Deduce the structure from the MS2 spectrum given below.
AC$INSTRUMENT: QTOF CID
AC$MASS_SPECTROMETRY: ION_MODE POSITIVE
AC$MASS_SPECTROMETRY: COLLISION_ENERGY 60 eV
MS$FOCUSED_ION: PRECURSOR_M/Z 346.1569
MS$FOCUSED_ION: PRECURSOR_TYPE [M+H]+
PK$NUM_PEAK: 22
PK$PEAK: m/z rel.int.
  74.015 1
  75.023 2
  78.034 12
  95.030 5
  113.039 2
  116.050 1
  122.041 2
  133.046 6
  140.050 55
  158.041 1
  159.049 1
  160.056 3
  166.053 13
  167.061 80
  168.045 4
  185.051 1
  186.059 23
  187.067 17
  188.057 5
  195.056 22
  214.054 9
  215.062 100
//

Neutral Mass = 345.1489
Precursor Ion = C18H21FN3O3+
Fragments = 215.062 C12H8FN2O+, 214.054 C12H7FN2O+, 188.057 C10H8N2O2+, 187.067 C11H8FN2+, 186.059 C11H7FN2+, 95.030 C6H4F+
Formula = C18H20FN3O3
Rdbe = 10
Groups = amide, methoxy, aniline nitrogen, benzene ring, pyridine, morpholine, aryl fluoride
Smiles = COCC1CN(C(=O)c2cccnc2Nc2ccccc2F)CCO1
